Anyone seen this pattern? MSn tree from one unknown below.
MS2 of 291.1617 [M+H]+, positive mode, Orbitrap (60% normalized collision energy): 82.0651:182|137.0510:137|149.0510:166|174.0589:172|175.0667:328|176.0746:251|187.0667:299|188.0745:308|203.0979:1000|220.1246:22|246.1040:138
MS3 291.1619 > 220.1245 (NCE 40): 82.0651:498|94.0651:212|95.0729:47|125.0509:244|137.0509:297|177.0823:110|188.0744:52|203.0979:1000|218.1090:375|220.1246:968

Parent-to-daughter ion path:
C15H20FN4O+ -(C3H5NO)-> C12H15FN3+
formula: C15H19FN4O
smiles: CCNC(=O)N1CCC(c2nc3c(F)cccc3[nH]2)CC1
